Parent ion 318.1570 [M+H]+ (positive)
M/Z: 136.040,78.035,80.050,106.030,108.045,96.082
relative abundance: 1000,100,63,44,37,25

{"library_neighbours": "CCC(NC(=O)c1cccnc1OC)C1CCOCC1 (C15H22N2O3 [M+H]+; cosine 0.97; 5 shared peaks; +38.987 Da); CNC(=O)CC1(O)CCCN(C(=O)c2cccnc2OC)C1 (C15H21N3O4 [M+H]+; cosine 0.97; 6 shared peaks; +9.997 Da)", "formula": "C15H19N5O3", "fragments": "136.040 C7H6NO2+; 80.050 C5H6N+; 78.035 C5H4N+", "rdbe": "9", "smiles": "COc1ncccc1C(=O)N1CCCC(O)(Cn2ccnn2)C1", "instrument": "Bruker timsTOF Pro 2", "collision_energy": "40 eV", "ccs": "170.4"}
